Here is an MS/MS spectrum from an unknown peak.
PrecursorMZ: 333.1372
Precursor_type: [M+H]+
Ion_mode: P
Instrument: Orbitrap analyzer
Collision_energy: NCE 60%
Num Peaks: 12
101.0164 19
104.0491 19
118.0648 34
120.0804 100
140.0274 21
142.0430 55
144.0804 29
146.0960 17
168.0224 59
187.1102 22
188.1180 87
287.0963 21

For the [M+H]+ case the neutral comes to 333.1372 - 1.0073 = 332.1299 Da.
formula_candidates=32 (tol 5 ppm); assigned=C16H20N4O2S; error=-2.3 ppm; rdbe=9
Explaining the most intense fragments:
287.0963 C14H15N4OS+, loss of ethanol (C2H6O)
168.0224 C6H6N3OS+, loss of C10H15NO
144.0804 C10H10N+, loss of C6H11N3O2S
142.0430 C5H8N3S+, loss of C11H13NO2
140.0274 C5H6N3S+, loss of C11H15NO2
120.0804 C8H10N+, loss of C8H11N3O2S
118.0648 C8H8N+, loss of C8H13N3O2S
104.0491 C7H6N+, loss of C9H15N3O2S
101.0164 C3H5N2S+, loss of C13H16N2O2
Candidate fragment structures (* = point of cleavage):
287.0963 *C(=O)c1sc(N2CCN(c3ccccc3)CC2)nc1N
144.0804 *CCN(CC*)c1ccccc1
101.0164 *c1nc(N)c(*)s1
The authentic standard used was Ethyl 4-amino-2-(4-phenylpiperazin-1-yl)-1,3-thiazole-5-carboxylate, C16H20N4O2S, SMILES CCOC(=O)c1sc(N2CCN(c3ccccc3)CC2)nc1N.
